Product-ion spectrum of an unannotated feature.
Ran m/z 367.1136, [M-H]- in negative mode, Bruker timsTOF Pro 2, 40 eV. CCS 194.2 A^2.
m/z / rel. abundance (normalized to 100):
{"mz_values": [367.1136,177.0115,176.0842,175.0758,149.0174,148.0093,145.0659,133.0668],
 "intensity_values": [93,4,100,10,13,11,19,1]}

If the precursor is [M-H]-, then M = 367.1136 + 1.0073 = 368.1209 Da.
Formula: C20H20N2O3S, +3.8 ppm, RDBE 12 (one of 115 candidates at 10 ppm).
Taking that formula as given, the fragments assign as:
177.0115 C8H5N2OS-, loss of C12H14O2
176.0842 C11H12O2-, loss of C9H7N2OS
175.0758 C11H11O2-, loss of C9H8N2OS
149.0174 C7H5N2S-, loss of C13H14O3
145.0659 C10H9O-, loss of C10H10N2O2S
Substructure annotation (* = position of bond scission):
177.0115 *C(=O)Nc1nc2ccccc2s1
176.0842 *Oc1ccc(C2(*)CCOCC2)cc1
175.0758 *Oc1ccc(C2(*)CCOCC2)cc1
149.0174 *Nc1nc2ccccc2s1
Result: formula C20H20N2O3S, SMILES COc1ccc(C2(C(=O)Nc3nc4ccccc4s3)CCOCC2)cc1
Remember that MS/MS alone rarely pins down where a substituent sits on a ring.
